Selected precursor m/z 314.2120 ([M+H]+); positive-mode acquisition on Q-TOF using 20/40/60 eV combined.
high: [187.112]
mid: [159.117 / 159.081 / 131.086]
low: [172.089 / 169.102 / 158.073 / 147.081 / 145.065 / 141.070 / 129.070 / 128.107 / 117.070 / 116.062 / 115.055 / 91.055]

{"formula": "C20H27NO2", "smiles": "c1c2c(cc3c1OCCCC3NC1CC3OCCCC13)CCC2"}
